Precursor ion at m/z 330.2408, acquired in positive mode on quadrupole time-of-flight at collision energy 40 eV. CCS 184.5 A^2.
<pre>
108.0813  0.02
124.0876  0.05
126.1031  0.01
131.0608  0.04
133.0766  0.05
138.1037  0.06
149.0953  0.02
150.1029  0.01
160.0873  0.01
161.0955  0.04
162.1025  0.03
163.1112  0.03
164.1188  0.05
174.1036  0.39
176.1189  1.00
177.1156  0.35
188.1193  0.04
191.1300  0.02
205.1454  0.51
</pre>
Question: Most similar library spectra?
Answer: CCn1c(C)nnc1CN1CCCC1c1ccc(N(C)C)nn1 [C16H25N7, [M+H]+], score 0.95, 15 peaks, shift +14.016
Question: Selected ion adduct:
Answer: [M+H]+
Question: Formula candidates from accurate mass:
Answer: C14H28FN7O (-1.3 ppm), C16H31F4NO (-2.0 ppm), C17H27N7 (+2.2 ppm), C16H32ClN5 (-3.3 ppm), C21H31NO2 (-5.9 ppm); 10 CHNOPSFCl formulas within 10 ppm
Question: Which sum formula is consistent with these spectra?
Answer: C17H27N7
Question: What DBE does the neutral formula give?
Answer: 8
Question: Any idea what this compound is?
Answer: N,N-dimethyl-6-(1-{[4-methyl-5-(propan-2-yl)-4H-1,2,4-triazol-3-yl]methyl}pyrrolidin-2-yl)pyridazin-3-amine
Question: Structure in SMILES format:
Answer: c1(C(C)C)nnc(CN2CCCC2c2ccc(N(C)C)nn2)n1C
